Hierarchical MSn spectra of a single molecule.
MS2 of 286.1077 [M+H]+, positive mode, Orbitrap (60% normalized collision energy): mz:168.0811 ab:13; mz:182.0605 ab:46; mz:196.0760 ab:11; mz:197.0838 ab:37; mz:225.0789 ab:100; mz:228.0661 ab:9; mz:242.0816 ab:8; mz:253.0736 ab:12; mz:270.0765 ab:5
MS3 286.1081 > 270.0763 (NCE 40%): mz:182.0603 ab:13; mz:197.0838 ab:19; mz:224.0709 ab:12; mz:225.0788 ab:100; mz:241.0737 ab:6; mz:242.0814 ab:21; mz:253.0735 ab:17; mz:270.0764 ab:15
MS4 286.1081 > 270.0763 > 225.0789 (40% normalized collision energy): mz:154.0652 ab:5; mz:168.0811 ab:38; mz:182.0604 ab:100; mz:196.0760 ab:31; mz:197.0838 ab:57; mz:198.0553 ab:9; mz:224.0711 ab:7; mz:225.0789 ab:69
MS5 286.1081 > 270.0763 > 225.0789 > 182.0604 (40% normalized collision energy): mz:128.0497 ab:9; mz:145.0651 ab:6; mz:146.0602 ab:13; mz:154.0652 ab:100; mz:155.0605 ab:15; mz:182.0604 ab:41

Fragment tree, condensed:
C16H16NO4+ -(CH4)-> C15H12NO4+ -(CHO2)-> C14H11NO2+ -(C2H3O)-> C12H8NO+
What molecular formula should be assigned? C16H15NO4
To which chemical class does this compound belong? Organoheterocyclic compounds > Quinolines and derivatives > Benzoquinolines
Inferred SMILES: COc1cc2c(c(OC)c1O)c(=O)c1ccccc1n2C
